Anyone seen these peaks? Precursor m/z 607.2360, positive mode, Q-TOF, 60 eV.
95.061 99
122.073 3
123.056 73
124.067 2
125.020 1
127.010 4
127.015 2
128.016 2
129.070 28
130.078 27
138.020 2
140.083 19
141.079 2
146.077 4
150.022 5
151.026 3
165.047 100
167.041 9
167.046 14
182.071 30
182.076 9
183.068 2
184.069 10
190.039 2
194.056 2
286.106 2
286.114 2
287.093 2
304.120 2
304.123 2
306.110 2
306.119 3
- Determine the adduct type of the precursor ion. [2M+H]+
- Formula: C16H18ClN3O
- Fragmentation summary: 165.047 C10H10Cl+, 130.078 C10H10+, 129.070 C10H9+, 123.056 C6H7N2O+, 95.061 C5H7N2+
- Substructures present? amide, benzene ring, pyrazole, aryl chloride
- What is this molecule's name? N-{[1-(2-chlorophenyl)cyclopropyl]methyl}-2-(5-methyl-1H-pyrazol-3-yl)acetamide
- Resolved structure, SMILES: Cc1cc(CC(=O)NCC2(c3ccccc3Cl)CC2)n[nH]1
